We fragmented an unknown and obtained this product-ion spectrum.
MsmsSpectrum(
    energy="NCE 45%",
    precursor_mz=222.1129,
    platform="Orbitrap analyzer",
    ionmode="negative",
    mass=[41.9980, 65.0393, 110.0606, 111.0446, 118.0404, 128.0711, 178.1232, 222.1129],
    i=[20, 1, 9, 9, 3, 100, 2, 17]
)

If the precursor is [M-H]-, then M = 222.1129 + 1.0073 = 223.1202 Da.
A 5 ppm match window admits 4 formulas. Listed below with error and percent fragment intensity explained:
C7H18ClN5O +0.8 ppm, 14%
C6H18N5O2P +1.6 ppm, 97%
C10H19F2NS -2.0 ppm, 1%
C12H17NO3 -3.0 ppm, 98%
Rather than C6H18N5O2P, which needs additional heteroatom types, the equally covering C12H17NO3 is selected (-3.0 ppm, RDBE 5).
Interpretation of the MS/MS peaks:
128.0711 C6H10NO2-, loss of C6H6O
111.0446 C6H7O2-, loss of C6H9NO
110.0606 C6H8NO-, loss of C6H8O2
41.9980 CNO-, loss of C11H16O2; cyanate
Which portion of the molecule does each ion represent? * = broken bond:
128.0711 *NC1CCC(C(=O)O)C1
111.0446 *C1CCC(C(=O)O)C1
110.0606 *NC(=O)C1CC=CC1
ID: O=C(O)C1CCC(NC(=O)C2CC=CC2)C1  FORMULA: C12H17NO3
